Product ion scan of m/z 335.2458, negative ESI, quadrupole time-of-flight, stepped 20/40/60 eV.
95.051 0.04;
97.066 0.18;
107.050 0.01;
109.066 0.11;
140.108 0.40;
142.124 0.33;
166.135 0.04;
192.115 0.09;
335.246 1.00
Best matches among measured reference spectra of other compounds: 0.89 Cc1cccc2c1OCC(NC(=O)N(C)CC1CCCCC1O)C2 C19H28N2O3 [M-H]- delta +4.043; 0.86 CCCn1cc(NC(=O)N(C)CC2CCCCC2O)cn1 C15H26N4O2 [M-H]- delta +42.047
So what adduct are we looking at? [M-H]-
Monoisotopic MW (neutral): 336.2525
Formula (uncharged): C18H32N4O2
Rings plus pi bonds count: 5
Proposed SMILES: CCc1c(NC(=O)N(C)CC2CCCCC2O)cnn1CC(C)C
